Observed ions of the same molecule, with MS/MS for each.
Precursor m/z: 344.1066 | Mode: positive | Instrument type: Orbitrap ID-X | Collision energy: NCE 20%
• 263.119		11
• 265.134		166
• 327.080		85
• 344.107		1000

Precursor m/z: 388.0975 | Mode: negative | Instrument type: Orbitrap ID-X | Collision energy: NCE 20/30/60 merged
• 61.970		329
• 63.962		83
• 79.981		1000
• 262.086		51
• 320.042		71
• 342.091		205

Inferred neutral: 343.0993 from 344.1066 as [M+H]+; 343.0993 from 388.0975 as [M+HCOO]-
Provide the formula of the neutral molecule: C17H17N3O3S. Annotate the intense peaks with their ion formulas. from the [M+H]+ precursor, 327.080 C17H15N2O3S+; 265.134 C17H17N2O+. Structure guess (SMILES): COc1ccc2c(-c3ccc(CNS(N)(=O)=O)cc3)ccnc2c1. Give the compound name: Enpp-1-IN-1.
